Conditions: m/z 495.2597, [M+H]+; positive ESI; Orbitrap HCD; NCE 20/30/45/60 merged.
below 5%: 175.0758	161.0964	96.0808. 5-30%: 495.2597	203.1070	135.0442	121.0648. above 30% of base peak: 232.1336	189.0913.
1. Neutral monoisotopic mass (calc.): 494.2529
2. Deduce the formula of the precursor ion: C27H35N4O5+
3. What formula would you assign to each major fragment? 232.1336 C14H18NO2+; 203.1070 C13H15O2+; 189.0913 C12H13O2+; 135.0442 C8H7O2+; 121.0648 C8H9O+
4. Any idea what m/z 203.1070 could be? C13H15O2+
5. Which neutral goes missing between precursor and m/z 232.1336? C13H17N3O3
6. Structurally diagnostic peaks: 135.0442 = methylenedioxybenzyl or methoxybenzoyl
7. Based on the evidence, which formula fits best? C27H34N4O5
8. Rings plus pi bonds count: 13
9. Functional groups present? amide, ketone, methoxy, tertiary amine, benzene ring, piperidine, pyrimidine
10. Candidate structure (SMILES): COc1ccc(C(=O)C2CCN(CC(=O)N(Cc3nc4c(c(=O)[nH]3)COCC4)CC3CC3)CC2)cc1
11. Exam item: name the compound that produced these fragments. NVP-TNKS656
